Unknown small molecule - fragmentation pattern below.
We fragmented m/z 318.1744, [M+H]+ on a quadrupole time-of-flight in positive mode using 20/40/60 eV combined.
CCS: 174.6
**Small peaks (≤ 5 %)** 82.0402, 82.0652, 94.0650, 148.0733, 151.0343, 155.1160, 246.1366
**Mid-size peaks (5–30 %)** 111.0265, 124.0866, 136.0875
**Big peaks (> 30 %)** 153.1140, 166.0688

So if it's [M+H]+, the molecule itself is 318.1744 - 1.0073 = 317.1671 Da.
formula_candidates=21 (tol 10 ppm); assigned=C16H23N5S; error=-0.9 ppm; rdbe=8
Explaining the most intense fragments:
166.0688 C9H12NS+, loss of C7H12N4
153.1140 C7H13N4+, loss of C9H11NS
136.0875 C7H10N3+, loss of C9H14N2S
124.0866 C6H10N3+, loss of C10H14N2S
111.0265 C6H7S+, loss of C10H17N5
Putative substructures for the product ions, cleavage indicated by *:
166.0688 *C1CCCc2nc(CC)sc21
153.1140 *NCc1nnc2n1CCCC2
136.0875 *Cc1nnc2n1CCCC2
124.0866 *c1nnc2n1CCCC2
Spectrum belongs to 2-ethyl-N-({5H,6H,7H,8H-[1,2,4]triazolo[4,3-a]pyridin-3-yl}methyl)-4,5,6,7-tetrahydro-1,3-benzothiazol-7-amine (C16H23N5S); structure given as CCc1nc2c(s1)C(NCc1nnc3n1CCCC3)CCC2.
